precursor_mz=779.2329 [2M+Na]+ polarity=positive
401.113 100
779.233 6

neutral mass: 378.1216
formula: C21H18N2O5
instrument: Bruker timsTOF Pro 2
collision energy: 20/40/60 eV combined
ccs: 244.8
